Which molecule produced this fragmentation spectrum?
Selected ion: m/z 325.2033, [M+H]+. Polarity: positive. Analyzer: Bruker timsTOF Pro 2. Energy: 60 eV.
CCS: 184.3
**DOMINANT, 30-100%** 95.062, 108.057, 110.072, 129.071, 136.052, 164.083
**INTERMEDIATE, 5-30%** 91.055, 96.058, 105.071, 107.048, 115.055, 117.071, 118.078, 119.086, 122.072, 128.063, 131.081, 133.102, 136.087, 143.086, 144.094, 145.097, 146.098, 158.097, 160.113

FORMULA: C19H24N4O
GROUPS: lactam; tertiary amine; benzene ring; pyrazole
SMILES: C1CN(C2CCN(c3cnn(C)c3)C2=O)Cc2c(C)cc(C)cc21
